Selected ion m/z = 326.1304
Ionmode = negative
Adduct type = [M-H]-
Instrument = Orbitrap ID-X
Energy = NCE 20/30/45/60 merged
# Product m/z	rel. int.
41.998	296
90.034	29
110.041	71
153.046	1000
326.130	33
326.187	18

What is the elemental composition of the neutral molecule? C18H18FN3O2
Give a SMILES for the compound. NC(=O)c1cc(NC(=O)NC2(Cc3ccccc3)CC2)ccc1F
